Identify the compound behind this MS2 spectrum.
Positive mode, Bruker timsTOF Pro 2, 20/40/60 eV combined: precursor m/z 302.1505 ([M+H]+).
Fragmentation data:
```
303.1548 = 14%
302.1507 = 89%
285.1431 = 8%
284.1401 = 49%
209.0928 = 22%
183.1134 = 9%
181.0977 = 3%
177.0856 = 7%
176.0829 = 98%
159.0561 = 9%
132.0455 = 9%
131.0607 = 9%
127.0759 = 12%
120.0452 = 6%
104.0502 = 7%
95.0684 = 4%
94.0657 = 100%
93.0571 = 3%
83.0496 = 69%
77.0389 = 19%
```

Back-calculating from [M+H]+, 302.1505 - 1.0073 yields a neutral mass of 301.1432 Da.
How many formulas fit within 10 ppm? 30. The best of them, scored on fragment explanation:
C16H19N3O3 +1.9 ppm, 93%
C10H20N7O2P +5.4 ppm, 91%
C9H16FN9O2 +7.1 ppm, 92%
Formula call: C16H19N3O3 | +1.9 ppm | RDBE 9
Breaking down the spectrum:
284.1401 C16H18N3O2+, loss of water (H2O)
209.0928 C10H13N2O3+, loss of C6H7N
176.0829 C9H10N3O+, loss of C7H10O2
159.0561 C9H7N2O+, loss of C7H13NO2
132.0455 C8H6NO+, loss of C8H14N2O2
131.0607 C8H7N2+, loss of C8H13NO3
94.0657 C6H8N+, loss of C10H12N2O3
83.0496 C5H7O+, loss of C11H13N3O2
77.0389 C6H5+, loss of C10H15N3O3; phenyl
Compound: o1nc(CC(=O)Nc2ccccc2)nc1CC1CCOCC1; Formula: C16H19N3O3
